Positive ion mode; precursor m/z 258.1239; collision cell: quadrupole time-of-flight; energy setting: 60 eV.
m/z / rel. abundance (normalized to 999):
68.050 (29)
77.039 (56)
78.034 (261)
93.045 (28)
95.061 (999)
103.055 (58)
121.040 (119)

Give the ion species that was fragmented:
[M+H]+
Molecular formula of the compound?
C14H15N3O2
Predicted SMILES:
O=C(Nc1ccncc1)NC(CO)c1ccccc1
